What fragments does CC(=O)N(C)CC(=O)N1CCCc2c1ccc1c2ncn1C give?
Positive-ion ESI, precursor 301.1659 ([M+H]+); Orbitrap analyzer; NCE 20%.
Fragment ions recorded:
Mass,Abund,annotation
188.1185,100,C11H14N3+
114.0548,37,C5H8NO2+
86.0598,8,C4H8NO+
44.0494,5,C2H6N+
